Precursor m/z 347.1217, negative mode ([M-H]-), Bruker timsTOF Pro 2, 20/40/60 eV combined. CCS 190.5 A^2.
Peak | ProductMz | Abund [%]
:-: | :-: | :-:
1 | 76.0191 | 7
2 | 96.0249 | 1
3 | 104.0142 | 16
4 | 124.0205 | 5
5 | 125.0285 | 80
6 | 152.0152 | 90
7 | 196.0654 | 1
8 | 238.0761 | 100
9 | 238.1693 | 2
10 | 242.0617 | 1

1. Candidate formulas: C18H18F2N2O3 (+1.2 ppm), C10H25FN4O4S2 (-3.3 ppm), C10H26Cl2N6OS (+6.9 ppm); 84 CHNOPSFCl formulas within 10 ppm
2. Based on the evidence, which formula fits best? C18H18F2N2O3
3. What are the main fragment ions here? 238.0761 C11H11FN2O3-; 152.0152 C7H3FNO2-; 125.0285 C6H4FNO-; 124.0205 C6H3FNO-; 104.0142 C6H2NO-
4. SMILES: CC(=O)NC(C)C(=O)Nc1ccc(OCc2cccc(F)c2)c(F)c1
